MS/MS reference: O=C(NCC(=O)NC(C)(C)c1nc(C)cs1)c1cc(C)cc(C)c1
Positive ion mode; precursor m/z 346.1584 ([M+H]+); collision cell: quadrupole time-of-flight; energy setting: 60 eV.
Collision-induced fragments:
(73.011,212), (77.039,78), (79.054,85), (100.022,114), (105.071,401), (112.022,88)
(133.066,286), (140.054,999)
